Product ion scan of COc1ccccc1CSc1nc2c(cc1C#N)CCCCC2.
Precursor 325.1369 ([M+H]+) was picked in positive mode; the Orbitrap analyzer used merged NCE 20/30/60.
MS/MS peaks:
#mass;I(rel)
91.054;25
95.049;5
105.044;2
121.065;100
325.137;30
